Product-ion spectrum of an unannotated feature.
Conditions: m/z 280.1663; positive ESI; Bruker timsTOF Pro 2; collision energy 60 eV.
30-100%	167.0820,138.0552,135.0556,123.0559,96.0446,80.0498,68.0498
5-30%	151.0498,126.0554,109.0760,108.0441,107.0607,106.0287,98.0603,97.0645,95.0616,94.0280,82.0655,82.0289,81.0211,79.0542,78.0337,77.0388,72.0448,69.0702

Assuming [M+H]+, subtracting the adduct gives 280.1663 - 1.0073 = 279.1590 Da for the neutral.
11 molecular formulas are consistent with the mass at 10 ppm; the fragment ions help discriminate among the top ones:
C14H21N3O3 +2.6 ppm, 99%
C12H26NO4P -3.3 ppm, 48%
C9H22ClN7O +5.7 ppm, 40%
C12H18FN7 -6.3 ppm, 33%
C8H22N7O2P +6.3 ppm, 40%
A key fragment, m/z 151.0498, matches C7H7N2O2+ derived from C14H21N3O3 and has no counterpart in C12H26NO4P.
Best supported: C14H21N3O3, mass error +2.6 ppm, RDBE 6.
Identify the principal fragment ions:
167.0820 C8H11N2O2+, loss of C6H11NO
138.0552 C7H8NO2+, loss of C7H14N2O
135.0556 C7H7N2O+, loss of C7H15NO2
123.0559 C6H7N2O+, loss of C8H15NO2
108.0441 C6H6NO+, loss of C8H16N2O2
96.0446 C5H6NO+, loss of C9H16N2O2
80.0498 C5H6N+, loss of C9H16N2O3
72.0448 C3H6NO+, loss of C11H16N2O2
68.0498 C4H6N+, loss of C10H16N2O3
Structure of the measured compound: methyl 1-[(cyclopentylcarbamoyl)methyl]-3,5-dimethyl-1H-pyrazole-4-carboxylate, C14H21N3O3, COC(=O)c1c(C)nn(CC(=O)NC2CCCC2)c1C.
